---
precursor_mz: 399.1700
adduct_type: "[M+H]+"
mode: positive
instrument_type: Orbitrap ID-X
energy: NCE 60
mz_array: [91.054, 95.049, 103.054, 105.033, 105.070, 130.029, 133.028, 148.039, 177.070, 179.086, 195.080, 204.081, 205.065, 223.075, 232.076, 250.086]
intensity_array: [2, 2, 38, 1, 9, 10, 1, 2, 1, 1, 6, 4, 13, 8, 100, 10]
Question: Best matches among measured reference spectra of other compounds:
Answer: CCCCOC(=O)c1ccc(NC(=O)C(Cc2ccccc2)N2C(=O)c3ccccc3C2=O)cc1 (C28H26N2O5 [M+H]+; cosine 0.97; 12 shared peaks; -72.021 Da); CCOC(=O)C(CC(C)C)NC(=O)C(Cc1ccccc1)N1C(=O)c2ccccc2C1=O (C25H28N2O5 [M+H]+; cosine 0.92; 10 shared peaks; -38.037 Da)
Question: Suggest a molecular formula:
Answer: C25H22N2O3
Question: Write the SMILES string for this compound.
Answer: O=C(NCCc1ccccc1)C(Cc1ccccc1)N1C(=O)c2ccccc2C1=O
